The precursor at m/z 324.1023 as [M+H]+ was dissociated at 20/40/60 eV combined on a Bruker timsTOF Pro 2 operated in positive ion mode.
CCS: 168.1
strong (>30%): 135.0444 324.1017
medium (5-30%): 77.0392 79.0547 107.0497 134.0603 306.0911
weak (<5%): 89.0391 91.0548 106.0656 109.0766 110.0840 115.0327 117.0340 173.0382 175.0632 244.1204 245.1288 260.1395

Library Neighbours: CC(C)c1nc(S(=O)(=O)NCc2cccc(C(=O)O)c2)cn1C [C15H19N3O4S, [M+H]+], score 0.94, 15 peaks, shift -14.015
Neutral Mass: 323.0940
Formula: C14H17N3O4S
Fragments: 306.0911 C14H16N3O3S+, 135.0444 C8H7O2+, 134.0603 C8H8NO+, 107.0497 C7H7O+, 77.0392 C6H5+
Neutral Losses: H2O (water) to 306.0911
Smiles: CCn1cc(S(=O)(=O)NCc2cccc(C(=O)O)c2)nc1C
